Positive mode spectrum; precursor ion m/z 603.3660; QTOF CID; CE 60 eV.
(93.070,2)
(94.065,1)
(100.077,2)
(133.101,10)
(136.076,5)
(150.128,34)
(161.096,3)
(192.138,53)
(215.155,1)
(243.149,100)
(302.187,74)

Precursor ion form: [2M+H]+. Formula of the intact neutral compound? C17H23N3O2. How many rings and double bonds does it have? 8. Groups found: amide. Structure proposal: CC(=O)NC12CC3CC(C1)CC(c1nc(C4CC4)no1)(C3)C2.
